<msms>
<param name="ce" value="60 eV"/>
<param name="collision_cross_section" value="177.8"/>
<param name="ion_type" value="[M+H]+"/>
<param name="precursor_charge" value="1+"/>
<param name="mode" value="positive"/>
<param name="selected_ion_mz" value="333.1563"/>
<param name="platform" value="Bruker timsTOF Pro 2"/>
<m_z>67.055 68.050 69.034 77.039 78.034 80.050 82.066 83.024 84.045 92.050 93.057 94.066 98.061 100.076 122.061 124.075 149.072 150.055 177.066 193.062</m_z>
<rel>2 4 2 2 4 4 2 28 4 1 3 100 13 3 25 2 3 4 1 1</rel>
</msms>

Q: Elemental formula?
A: C16H20N4O4
Q: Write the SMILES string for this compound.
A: Cc1noc(C2C(C)OCCN2C(=O)c2oc(C3CC3)nc2C)n1
